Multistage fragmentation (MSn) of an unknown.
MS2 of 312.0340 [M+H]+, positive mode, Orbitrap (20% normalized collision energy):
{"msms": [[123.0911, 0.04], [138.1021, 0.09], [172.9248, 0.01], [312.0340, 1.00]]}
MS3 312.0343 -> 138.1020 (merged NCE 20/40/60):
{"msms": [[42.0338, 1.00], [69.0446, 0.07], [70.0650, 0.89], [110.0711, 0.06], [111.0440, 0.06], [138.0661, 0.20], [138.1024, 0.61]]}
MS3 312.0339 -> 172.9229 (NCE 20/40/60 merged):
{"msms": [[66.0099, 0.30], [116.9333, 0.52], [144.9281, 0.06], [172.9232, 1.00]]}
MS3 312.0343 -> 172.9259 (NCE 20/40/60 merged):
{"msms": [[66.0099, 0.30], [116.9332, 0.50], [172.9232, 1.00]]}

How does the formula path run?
C12H15BrN3O2+ -(C5H3BrO2)-> C7H12N3+
C12H15BrN3O2+ -(C7H13N3)-> C5H2BrO2+
Formula: C12H14BrN3O2
Smiles: CCn1nc(C)c(NC(=O)c2ccc(Br)o2)c1C
Name: 5-bromo-N-(1-ethyl-3,5-dimethyl-1H-pyrazol-4-yl)-2-furamide
